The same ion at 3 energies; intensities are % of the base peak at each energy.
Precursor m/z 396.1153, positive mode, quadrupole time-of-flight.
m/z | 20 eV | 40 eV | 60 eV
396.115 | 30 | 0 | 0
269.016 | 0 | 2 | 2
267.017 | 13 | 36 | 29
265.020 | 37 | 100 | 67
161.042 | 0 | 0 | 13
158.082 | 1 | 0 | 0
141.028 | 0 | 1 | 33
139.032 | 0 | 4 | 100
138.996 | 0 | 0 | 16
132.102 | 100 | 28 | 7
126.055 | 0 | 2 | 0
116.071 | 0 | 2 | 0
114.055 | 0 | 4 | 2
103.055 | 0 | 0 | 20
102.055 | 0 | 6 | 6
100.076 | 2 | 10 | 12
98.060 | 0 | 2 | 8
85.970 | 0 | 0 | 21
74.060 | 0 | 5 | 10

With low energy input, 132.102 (C6H14NO2+) is the prominent product ion; with high energy input, 139.032 (C8H8Cl+) is.
ADDUCT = [M+H]+
FRAGMENTS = 265.020 C12H10ClN2OS+; 139.032 C8H8Cl+; 138.996 C5H3N2OS+; 132.102 C6H14NO2+; 103.055 C8H7+; 100.076 C5H10NO+
FORMULA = C18H22ClN3O3S
SMILES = COCC1CN(C(=O)Nc2ncc(Cc3ccc(C)c(Cl)c3)s2)CCO1
